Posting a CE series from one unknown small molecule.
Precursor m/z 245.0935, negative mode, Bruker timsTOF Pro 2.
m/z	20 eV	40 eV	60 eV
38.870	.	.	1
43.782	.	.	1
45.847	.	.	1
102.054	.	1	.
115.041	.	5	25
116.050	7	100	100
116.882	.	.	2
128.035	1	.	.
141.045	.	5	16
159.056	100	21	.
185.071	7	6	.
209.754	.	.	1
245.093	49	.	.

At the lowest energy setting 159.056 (C9H7N2O-) is the base peak; at the highest, 116.050 (C8H6N-) is.
Q: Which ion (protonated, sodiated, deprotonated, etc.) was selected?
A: [M-H]-
Q: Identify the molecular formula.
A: C13H14N2O3
Q: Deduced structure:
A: CC(CC(=O)O)NC(=O)c1ccc(CC#N)cc1
Q: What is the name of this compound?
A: 3-{[4-(cyanomethyl)phenyl]formamido}butanoic acid
